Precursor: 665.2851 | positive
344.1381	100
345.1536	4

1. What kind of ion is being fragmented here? [2M+Na]+
2. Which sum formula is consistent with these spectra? C19H19N3O2
3. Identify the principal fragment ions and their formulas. 344.1381 C19H19N3NaO2+
4. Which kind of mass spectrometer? Bruker timsTOF Pro 2
5. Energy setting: 40 eV
6. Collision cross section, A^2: 255.2
